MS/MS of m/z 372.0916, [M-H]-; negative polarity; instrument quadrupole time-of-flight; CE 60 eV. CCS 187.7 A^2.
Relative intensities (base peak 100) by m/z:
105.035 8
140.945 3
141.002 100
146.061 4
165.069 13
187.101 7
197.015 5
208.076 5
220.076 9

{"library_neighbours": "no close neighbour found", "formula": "C19H19NO5S", "smiles": "O=C(O)C1CCN(C(=O)c2cccc(CS(=O)(=O)c3ccccc3)c2)C1"}
